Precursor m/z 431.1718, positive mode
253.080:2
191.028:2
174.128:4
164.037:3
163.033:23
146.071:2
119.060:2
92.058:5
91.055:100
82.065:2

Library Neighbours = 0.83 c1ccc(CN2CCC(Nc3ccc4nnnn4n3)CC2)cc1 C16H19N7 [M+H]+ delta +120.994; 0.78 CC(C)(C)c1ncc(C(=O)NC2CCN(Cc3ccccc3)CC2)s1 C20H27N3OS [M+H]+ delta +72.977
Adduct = [M+H]+
Neutral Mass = 430.1639
Formula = C22H24F2N4OS
Smiles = O=C(Cn1c(SC(F)F)nc2ccccc21)NC1CCN(Cc2ccccc2)CC1
Instrument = Bruker timsTOF Pro 2
Collision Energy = 60 eV
Ccs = 197.0
